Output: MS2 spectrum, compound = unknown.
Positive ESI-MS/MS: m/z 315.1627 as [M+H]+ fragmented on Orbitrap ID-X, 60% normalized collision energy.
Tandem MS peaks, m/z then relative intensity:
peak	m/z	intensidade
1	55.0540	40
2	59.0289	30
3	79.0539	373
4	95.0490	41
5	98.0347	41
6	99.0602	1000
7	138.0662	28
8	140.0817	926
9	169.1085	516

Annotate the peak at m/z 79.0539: C6H7+
What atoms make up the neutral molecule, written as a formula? C14H20F2N4O2
What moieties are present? amide, piperidine
Canonical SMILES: O=C(C1CCC(F)(F)CC1)N1CCCC(c2nc(=O)[nH][nH]2)C1
